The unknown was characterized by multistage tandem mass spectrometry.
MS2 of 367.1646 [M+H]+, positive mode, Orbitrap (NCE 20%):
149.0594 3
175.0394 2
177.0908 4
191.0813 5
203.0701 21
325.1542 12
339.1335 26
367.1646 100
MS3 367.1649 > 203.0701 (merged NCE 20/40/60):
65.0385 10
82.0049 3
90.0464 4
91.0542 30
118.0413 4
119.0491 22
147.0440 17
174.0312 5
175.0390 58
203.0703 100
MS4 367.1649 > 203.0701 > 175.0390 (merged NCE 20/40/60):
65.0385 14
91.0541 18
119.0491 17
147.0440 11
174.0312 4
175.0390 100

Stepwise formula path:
C21H23N2O4+ -(C9H12N2O)-> C12H11O3+ -(C2H4)-> C10H7O3+
Q: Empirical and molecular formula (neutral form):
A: C21H22N2O4
Q: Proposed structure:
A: CCOc1ccc2oc(C)c(C(=O)Nc3ccc(N(C)C(C)=O)cc3)c2c1
Q: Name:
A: 5-ETHOXY-2-METHYL-N-[4-(N-METHYLACETAMIDO)PHENYL]-1-BENZOFURAN-3-CARBOXAMIDE
